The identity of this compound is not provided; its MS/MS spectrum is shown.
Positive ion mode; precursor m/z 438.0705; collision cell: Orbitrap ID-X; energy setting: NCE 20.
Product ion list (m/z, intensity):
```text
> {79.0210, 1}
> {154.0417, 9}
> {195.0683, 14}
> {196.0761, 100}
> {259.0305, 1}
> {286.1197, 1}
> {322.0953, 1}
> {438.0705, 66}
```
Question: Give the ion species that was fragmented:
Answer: [M+H]+
Question: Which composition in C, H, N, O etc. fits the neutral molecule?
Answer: C19H20ClN3O3S2
Question: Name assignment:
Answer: 1-(4-CHLOROPHENYL)-4-{[4-(3-ETHYL-1,2-OXAZOL-5-YL)THIOPHEN-2-YL]SULFONYL}PIPERAZINE
Question: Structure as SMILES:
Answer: CCc1cc(-c2csc(S(=O)(=O)N3CCN(c4ccc(Cl)cc4)CC3)c2)on1
